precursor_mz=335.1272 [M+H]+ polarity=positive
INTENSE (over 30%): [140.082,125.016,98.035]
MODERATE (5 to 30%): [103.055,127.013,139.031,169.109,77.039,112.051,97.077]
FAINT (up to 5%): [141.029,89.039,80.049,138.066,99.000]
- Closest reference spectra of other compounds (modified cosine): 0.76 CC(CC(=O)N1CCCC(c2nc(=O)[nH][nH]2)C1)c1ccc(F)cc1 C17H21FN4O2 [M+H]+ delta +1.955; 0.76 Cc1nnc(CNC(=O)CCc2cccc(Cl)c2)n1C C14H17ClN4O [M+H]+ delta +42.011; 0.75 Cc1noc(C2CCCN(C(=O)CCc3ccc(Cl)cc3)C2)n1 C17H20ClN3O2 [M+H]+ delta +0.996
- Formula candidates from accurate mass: C16H19ClN4O2 (+0.8 ppm), C10H20F2N2O8 (+3.4 ppm), C12H17F3N6S (+3.5 ppm), C9H13F3N10O (-8.0 ppm), C12H15ClN10 (+8.8 ppm); 75 CHNOPSFCl formulas within 10 ppm
- Best-fit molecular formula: C16H19ClN4O2
- Do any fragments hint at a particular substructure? 125.016 = chlorobenzyl; 77.039 = phenyl
- Canonical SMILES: O=C(CCc1ccc(Cl)cc1)N1CCCC(c2nc(=O)[nH][nH]2)C1
- MS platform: Bruker timsTOF Pro 2
- CE: 60 eV
- Collision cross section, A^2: 168.7
